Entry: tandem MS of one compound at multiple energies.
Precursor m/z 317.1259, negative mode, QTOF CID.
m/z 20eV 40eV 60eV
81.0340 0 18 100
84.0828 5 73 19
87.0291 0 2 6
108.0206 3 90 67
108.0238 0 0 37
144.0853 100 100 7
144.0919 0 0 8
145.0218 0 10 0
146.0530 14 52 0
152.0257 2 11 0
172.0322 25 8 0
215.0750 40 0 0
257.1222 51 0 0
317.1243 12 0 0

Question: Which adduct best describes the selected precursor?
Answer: [M-H]-
Question: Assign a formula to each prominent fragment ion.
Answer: 257.1222 C11H15F2N4O-; 215.0750 C8H9F2N4O-; 172.0322 C6H4F2N3O-; 146.0530 C5H6F2N3-; 144.0853 C7H14NS-; 108.0206 C4H2N3O-; 84.0828 C5H10N-
Question: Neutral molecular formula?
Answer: C13H20F2N4OS
Question: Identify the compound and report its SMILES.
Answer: CC(C)C1CN(C(=O)Nc2cnn(CC(F)F)c2)CCS1
Question: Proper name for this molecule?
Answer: N-[1-(2,2-difluoroethyl)-1H-pyrazol-4-yl]-2-(propan-2-yl)thiomorpholine-4-carboxamide
